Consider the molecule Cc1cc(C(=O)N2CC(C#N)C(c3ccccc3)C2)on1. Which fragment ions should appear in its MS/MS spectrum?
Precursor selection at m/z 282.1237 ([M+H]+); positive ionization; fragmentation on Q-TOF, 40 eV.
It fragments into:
77.0389 (I=24)  82.0292 (I=1000)  91.0545 (I=94)  103.0546 (I=36)  105.0339 (I=42)  110.0238 (I=491)  115.0547 (I=327)  116.0499 (I=22)  127.0545 (I=191)  128.0621 (I=363)  129.0700 (I=928)  139.0503 (I=24)  142.0663 (I=33)  143.0732 (I=145)  154.0657 (I=61)  155.0735 (I=71)  156.0810 (I=232)  170.0603 (I=29)  199.0879 (I=27)
CCS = 169.8
